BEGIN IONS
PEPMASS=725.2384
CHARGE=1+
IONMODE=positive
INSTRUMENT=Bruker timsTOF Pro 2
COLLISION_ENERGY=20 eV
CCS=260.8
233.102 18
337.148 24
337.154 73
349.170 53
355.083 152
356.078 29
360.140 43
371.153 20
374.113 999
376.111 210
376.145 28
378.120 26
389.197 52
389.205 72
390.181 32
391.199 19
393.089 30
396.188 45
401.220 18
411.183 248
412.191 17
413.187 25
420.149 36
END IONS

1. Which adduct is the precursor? [2M+Na]+
2. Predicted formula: C18H22ClNO4
3. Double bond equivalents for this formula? 8
